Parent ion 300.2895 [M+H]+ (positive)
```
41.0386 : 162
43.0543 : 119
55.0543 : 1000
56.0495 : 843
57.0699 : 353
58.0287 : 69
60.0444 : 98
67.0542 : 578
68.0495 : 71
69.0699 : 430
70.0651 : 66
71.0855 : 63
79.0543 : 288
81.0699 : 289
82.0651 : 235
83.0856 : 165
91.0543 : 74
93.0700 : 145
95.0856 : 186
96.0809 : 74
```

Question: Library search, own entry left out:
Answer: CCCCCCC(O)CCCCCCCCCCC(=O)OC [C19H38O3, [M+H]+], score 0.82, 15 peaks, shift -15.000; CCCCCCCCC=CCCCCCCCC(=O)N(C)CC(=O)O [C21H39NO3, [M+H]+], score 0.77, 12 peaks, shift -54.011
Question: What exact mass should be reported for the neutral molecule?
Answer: 299.2824
Question: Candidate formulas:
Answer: C18H37NO2 (-0.7 ppm)
Question: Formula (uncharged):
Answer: C18H37NO2
Question: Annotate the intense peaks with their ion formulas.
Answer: 82.0651 C5H8N+, 81.0699 C6H9+, 79.0543 C6H7+, 69.0699 C5H9+, 67.0542 C5H7+, 57.0699 C4H9+, 56.0495 C3H6N+, 55.0543 C4H7+
Question: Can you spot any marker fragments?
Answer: 57.0699 = butyl cation
Question: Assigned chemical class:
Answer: Organic nitrogen compounds > Organonitrogen compounds > Amines
Question: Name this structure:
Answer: sphingosine
Question: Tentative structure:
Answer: CCCCCCCCCCCCCC=CC(O)C(N)CO
Question: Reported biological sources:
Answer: Homo sapiens
Question: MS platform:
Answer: Orbitrap ID-X
Question: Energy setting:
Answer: NCE 60
